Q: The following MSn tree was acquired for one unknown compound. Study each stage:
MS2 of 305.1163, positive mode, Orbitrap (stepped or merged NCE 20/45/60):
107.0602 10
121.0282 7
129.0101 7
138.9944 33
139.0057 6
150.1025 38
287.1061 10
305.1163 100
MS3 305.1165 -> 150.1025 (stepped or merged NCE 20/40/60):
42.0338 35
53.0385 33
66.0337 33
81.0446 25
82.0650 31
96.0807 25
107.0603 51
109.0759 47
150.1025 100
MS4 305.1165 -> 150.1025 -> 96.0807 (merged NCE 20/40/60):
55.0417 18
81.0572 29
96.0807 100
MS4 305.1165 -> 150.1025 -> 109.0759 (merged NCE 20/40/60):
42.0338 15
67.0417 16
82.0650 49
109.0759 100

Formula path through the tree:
C15H18ClN4O+ -(C7H6ClNO)-> C8H12N3+ -(C2H2N2)-> C6H10N+
C15H18ClN4O+ -(C7H6ClNO)-> C8H12N3+ -(C2H3N)-> C6H9N2+
ADDUCT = [M+H]+
FORMULA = C15H17ClN4O
SMILES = Cc1cc(N(C)C)nc(CNC(=O)c2cccc(Cl)c2)n1
